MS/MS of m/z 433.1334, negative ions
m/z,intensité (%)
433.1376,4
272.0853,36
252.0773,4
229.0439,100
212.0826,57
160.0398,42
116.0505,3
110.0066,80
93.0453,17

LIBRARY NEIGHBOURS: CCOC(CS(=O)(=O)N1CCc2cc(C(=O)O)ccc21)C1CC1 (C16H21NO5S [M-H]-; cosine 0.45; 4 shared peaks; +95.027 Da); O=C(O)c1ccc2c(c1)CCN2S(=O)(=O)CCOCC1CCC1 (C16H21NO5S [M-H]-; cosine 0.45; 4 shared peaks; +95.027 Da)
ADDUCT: [M-H]-
FORMULA: C23H22N4O3S
SMILES: O=C(CNC(=O)c1ccccc1)NCCSc1ccc(C(=O)Nc2ccccc2)cn1
NAME: N-PHENYL-6-({2-[2-(PHENYLFORMAMIDO)ACETAMIDO]ETHYL}SULFANYL)PYRIDINE-3-CARBOXAMIDE
INSTRUMENT: Orbitrap ID-X
COLLISION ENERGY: NCE 20/30/60 merged
